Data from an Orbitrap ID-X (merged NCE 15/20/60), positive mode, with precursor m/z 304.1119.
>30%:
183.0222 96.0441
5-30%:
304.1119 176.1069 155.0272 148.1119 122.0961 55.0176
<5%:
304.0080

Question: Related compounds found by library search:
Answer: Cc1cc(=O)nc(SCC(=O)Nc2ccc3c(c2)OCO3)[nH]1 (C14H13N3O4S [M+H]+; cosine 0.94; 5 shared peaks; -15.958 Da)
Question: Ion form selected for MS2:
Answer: [M+H]+
Question: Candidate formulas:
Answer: C9H16F3N3O5 (+1.4 ppm), C10H20F3N3S2 (-1.5 ppm), C15H17N3O2S (+1.6 ppm), C9H23Cl2N5S (-1.6 ppm), C14H19ClFNO3 (+2.9 ppm); 21 CHNOPSFCl formulas within 5 ppm
Question: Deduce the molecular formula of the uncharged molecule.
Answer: C15H17N3O2S
Question: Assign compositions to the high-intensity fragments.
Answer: 183.0222 C7H7N2O2S+, 155.0272 C6H7N2OS+, 122.0961 C8H12N+
Question: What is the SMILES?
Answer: Cc1ccc(C)c(NC(=O)CSc2nc(=O)cc(C)[nH]2)c1
